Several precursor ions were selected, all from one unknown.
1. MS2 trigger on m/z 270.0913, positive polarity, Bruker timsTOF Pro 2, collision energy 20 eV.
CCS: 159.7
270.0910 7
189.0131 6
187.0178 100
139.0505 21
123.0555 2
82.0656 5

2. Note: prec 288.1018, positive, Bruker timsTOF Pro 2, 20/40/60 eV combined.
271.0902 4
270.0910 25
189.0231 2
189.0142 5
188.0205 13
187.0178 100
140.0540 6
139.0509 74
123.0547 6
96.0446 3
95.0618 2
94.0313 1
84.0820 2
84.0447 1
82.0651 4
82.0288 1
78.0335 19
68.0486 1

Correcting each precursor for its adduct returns 287.0946 from 270.0913 as [M+H-H2O]+, 287.0945 from 288.1018 as [M+H]+.
{"formula": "C11H17N3O4S", "fragments": "from the [M+H]+ precursor, 270.0910 C11H16N3O3S+; 187.0178 C6H7N2O3S+; 123.0547 C6H7N2O+; 82.0651 C5H8N+; 78.0335 C5H4N+", "smiles": "Cn1cc(S(=O)(=O)N2CCC(C)(O)C2)cc1C(N)=O"}
